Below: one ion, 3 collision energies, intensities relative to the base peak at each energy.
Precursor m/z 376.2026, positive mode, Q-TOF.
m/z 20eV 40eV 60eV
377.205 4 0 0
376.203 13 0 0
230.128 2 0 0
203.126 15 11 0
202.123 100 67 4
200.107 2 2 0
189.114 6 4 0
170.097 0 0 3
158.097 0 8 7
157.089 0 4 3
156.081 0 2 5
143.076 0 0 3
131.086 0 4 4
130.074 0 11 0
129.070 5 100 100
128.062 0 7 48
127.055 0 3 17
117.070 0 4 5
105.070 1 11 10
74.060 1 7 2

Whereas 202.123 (C13H16NO+) is the most intense fragment under gentle conditions, 129.070 (C10H9+) prevails under harsh ones.
Ion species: [M+H]+. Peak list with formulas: 202.123 C13H16NO+, 129.070 C10H9+, 128.062 C10H8+, 127.055 C10H7+, 105.070 C8H9+. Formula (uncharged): C23H25N3O2. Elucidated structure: Cc1ccccc1Cc1noc(CN2CCOC3(CCc4ccccc43)C2)n1.
